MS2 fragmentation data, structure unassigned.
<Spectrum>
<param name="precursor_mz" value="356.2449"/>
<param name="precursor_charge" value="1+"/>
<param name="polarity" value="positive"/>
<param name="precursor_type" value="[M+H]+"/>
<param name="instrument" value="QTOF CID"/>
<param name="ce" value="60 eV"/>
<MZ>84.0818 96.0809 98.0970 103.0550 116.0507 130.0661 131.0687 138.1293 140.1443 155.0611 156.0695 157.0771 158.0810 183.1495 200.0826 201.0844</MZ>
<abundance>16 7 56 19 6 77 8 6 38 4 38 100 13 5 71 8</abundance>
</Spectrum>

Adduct [M+H]+ -> M = 356.2449 - 1.0073 = 355.2376 Da
19 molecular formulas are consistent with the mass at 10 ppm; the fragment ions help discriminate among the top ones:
C12H31ClFN9 +0.4 ppm, 40%
C20H29N5O +1.2 ppm, 94%
C17H30FN5O2 -2.1 ppm, 42%
C12H33N7O3S +3.0 ppm, 47%
C15H29F4N5 +4.8 ppm, 42%
Top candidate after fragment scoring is C20H29N5O at +1.2 ppm with RDBE 9.
Assign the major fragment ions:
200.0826 C11H10N3O+, loss of C9H20N2
157.0771 C10H9N2+, loss of C10H21N3O
156.0695 C10H8N2+, loss of C10H22N3O
140.1443 C9H18N+, loss of C11H12N4O
98.0970 C6H12N+, loss of C14H18N4O
Here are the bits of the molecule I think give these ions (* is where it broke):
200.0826 *C(=O)NCc1ccccc1-n1ccnc1
157.0771 *Cc1ccccc1-n1ccnc1
156.0695 *Cc1ccccc1-n1ccnc1
140.1443 *C1CCN(CCCC)CC1
Verdict: C(NC(=O)NC1CCN(CCCC)CC1)c1ccccc1-n1ccnc1 (formula C20H29N5O).
